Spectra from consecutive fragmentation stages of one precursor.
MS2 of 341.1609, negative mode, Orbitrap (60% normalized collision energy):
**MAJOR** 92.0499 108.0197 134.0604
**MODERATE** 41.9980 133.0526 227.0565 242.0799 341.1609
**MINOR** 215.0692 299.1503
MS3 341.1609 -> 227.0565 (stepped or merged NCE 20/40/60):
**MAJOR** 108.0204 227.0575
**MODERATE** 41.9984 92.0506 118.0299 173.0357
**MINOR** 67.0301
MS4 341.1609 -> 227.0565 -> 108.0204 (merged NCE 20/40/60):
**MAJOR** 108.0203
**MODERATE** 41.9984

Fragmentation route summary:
C18H21N4O3- -(C7H14O)-> C11H7N4O2- -(C7H5NO)-> C4H2N3O-
adduct: [M-H]-
formula: C18H22N4O3
smiles: CC(=O)Nc1ccc(C(=O)Nc2cnn(CC3CCOCC3)c2)cc1
